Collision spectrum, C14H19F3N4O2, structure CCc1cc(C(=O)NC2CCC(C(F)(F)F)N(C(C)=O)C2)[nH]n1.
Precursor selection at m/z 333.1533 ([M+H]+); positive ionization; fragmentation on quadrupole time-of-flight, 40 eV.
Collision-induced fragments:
mz_array: [152.069, 123.056, 140.082, 132.063, 122.072, 98.022, 124.037]
intensity_array: [1000, 808, 66, 64, 29, 21, 20]
label: ["C6H9F3N+", null, "C6H10N3O+", "C6H8F2N+", "C6H8N3+", "C2H3F3N+", "C4H5F3N+"]
